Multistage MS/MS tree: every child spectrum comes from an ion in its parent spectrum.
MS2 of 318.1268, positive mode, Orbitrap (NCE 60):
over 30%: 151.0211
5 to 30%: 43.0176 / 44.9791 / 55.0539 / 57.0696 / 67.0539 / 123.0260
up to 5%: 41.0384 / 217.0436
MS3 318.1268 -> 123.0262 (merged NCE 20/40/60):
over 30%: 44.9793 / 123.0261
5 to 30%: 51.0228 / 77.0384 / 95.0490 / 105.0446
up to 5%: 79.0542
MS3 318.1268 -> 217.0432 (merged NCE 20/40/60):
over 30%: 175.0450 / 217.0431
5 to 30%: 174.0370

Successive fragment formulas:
C16H20N3O2S+ -(C9H13N3O2)-> C7H7S+
C16H20N3O2S+ -(C5H11NO)-> C11H9N2OS+
How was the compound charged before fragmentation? [M+H]+. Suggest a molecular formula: C16H19N3O2S. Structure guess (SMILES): CSc1ccccc1C(=O)Nc1cnn(C2CCOCC2)c1.
